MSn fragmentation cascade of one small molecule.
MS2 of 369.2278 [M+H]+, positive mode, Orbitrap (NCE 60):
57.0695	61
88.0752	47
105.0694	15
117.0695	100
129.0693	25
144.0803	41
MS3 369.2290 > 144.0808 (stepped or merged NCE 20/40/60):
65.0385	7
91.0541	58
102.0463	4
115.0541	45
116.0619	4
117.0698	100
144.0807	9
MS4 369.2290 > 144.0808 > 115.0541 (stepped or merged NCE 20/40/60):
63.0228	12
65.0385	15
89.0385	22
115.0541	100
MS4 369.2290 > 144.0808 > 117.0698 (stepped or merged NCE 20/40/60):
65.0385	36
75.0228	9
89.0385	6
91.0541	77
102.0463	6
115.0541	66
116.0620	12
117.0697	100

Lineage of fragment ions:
C21H29N4O2+ -(C11H19N3O2)-> C10H10N+ -(CH3N)-> C9H7+
C21H29N4O2+ -(C11H19N3O2)-> C10H10N+ -(CHN)-> C9H9+
1. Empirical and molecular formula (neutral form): C21H28N4O2
2. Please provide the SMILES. Cc1ccc(C(CNc2oc(C(C)(C)C)nc2C#N)N2CCOCC2)cc1
